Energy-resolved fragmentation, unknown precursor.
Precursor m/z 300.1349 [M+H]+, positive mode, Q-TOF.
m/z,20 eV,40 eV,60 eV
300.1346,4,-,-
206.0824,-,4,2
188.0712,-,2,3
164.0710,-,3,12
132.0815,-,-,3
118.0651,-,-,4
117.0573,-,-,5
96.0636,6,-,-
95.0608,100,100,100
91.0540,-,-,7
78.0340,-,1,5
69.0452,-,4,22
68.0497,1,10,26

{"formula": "C16H17N3O3", "smiles": "CN1C(=O)CCc2cc(C(=O)OCCc3cn[nH]c3)ccc21"}
